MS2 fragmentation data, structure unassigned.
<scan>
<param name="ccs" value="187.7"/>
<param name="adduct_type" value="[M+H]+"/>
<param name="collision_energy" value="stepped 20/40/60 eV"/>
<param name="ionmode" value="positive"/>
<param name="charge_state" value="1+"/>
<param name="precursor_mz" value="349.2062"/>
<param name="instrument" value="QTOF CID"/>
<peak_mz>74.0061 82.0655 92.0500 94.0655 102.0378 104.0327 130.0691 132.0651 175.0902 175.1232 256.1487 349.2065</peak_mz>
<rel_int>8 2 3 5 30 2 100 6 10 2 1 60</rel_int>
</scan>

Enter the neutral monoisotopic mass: 348.1984
What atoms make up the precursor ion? C18H29N4OS+
Annotate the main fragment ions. 175.0902 C7H15N2OS+, 130.0691 C6H12NS+, 102.0378 C4H8NS+
Assign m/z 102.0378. C4H8NS+
Q: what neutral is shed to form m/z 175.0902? C11H14N2
Formula: C18H28N4OS
Sum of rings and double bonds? 7
Which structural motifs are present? amide, tertiary amine, thioether, pyridine, piperidine
Elucidated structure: CC(C(=O)NC1CCN(Cc2cccnc2)CC1)N1CCSCC1
Compound: N-{1-[(pyridin-3-yl)methyl]piperidin-4-yl}-2-(thiomorpholin-4-yl)propanamide
